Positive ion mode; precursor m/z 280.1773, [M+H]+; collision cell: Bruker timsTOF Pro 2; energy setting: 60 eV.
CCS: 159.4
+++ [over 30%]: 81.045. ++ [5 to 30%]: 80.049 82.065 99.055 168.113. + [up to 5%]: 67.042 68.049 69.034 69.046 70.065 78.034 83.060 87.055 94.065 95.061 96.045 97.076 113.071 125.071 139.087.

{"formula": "C13H21N5O2", "smiles": "COCCN1C(=O)NC2CN(Cc3cc[nH]n3)CCC21"}
